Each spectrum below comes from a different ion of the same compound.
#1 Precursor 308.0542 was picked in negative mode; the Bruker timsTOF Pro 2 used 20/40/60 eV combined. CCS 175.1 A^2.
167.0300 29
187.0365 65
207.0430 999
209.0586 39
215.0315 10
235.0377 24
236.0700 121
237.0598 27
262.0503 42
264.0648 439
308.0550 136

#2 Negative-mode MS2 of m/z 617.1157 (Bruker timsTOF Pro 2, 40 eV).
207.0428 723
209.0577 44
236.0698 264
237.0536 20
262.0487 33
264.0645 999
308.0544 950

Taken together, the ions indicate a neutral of 309.0615 from 308.0542 as [M-H]-; 309.0615 from 617.1157 as [2M-H]-.
Formula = C15H10F3NO3
Fragments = from the [2M-H]- precursor, 308.0544 C15H9F3NO3-; 264.0645 C14H9F3NO-; 262.0487 C14H7F3NO-; 236.0698 C13H9F3N-; 207.0428 C12H6F3-
Smiles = O=C(O)CNC(=O)c1ccc(-c2cc(F)c(F)c(F)c2)cc1
Name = 2-({3',4',5'-trifluoro-[1,1'-biphenyl]-4-yl}formamido)acetic acid
